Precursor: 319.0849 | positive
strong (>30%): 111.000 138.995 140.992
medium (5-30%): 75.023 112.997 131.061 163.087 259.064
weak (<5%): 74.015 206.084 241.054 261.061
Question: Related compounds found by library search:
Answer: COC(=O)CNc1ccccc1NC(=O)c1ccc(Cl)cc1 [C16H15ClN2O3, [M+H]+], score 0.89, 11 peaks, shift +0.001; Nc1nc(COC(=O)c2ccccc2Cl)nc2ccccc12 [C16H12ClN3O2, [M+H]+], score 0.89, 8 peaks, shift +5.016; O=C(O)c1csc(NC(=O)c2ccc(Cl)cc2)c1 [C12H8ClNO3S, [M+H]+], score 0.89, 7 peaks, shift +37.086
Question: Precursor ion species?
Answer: [M+H]+
Question: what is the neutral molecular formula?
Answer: C16H15ClN2O3
Question: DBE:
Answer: 10
Question: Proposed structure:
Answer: COCC(=O)Nc1ccccc1NC(=O)c1ccc(Cl)cc1
Question: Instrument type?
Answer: Bruker timsTOF Pro 2
Question: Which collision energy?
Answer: 20/40/60 eV combined
Question: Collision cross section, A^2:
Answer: 172.8
